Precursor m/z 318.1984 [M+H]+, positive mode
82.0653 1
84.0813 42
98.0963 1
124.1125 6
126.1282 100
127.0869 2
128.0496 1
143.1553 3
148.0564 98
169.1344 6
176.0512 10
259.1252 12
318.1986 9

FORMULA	C18H24FN3O
FRAGMENTS	148.0564 C9H7FN+, 126.1282 C8H16N+, 84.0813 C5H10N+
SMILES	CC(C)N1CCC(NC(=O)Cc2c[nH]c3cc(F)ccc23)CC1
NAME	2-(6-fluoro-1H-indol-3-yl)-N-[1-(propan-2-yl)piperidin-4-yl]acetamide
INSTRUMENT	Bruker timsTOF Pro 2
COLLISION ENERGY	40 eV
CCS	177.6
